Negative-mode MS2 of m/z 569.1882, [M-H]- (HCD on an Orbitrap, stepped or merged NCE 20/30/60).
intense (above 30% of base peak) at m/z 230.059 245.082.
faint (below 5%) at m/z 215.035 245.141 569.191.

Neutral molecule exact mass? 570.1949
Precursor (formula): C26H33O14-
Fragmentation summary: 245.082 C14H13O4-; 230.059 C13H10O4-
Suggest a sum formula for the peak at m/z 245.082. C14H13O4-
What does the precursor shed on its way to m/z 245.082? C12H20O10
Suggest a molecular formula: C26H34O14
How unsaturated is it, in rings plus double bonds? 10
What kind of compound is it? Organooxygen compounds
Where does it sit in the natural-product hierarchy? Polyketides > Naphthalenes
Which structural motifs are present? ketone; phenol; alcohol; methoxy; glycoside; benzene ring
Annotation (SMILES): COc1cc(OC2OC(COC3OC(CO)C(O)C(O)C3O)C(O)C(O)C2O)c2c(O)c(C(C)=O)c(C)cc2c1
Q: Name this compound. Torachrysone gentiobioside
